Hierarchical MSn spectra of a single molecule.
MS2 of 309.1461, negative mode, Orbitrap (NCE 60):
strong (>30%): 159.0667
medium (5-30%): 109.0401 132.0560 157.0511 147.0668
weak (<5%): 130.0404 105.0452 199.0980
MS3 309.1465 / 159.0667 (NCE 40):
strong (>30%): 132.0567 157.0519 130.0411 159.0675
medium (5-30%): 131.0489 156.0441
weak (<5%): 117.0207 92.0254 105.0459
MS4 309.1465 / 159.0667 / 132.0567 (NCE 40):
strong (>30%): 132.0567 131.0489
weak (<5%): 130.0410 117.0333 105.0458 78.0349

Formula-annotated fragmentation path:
C16H17N6O-, minus C8H10N2O gives C8H7N4-, minus CHN gives C7H6N3-
Which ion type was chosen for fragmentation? [M-H]-
Composition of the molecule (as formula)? C16H18N6O
Annotation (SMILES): c1nc(N2CC(Cn3nc(C)ccc3=O)C2)c2[nH]c(C)cc2n1
